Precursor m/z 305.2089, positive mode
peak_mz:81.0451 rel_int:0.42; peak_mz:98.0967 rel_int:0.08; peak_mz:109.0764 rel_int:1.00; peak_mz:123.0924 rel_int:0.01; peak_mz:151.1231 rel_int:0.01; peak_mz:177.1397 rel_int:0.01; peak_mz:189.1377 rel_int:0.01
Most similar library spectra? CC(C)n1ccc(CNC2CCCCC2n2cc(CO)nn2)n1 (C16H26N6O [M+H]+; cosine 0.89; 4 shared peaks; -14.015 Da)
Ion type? [M+H]+
Anyone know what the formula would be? C15H24N6O
Identify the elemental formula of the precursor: C15H25N6O+
Which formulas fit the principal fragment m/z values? 109.0764 C6H9N2+; 98.0967 C6H12N+; 81.0451 C4H5N2+
Note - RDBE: 7
Which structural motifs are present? alcohol, secondary amine, pyrazole
Deduced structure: CCn1nccc1CNC1CCCCC1n1cc(CO)nn1
Which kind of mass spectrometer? Bruker timsTOF Pro 2
Collision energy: 40 eV
Collision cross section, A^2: 165.8
